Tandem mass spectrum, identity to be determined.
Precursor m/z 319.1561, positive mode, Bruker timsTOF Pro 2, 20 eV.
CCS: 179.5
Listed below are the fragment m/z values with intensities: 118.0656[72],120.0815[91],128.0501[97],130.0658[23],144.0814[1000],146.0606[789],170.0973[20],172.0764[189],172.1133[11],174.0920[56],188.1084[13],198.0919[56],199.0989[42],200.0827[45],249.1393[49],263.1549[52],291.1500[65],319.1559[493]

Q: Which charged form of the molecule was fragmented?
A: [M+H]+
Q: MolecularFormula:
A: C19H18N4O
Q: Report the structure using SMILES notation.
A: Cc1c(CC(=O)N2CCc3ccccc32)nnn1-c1ccccc1
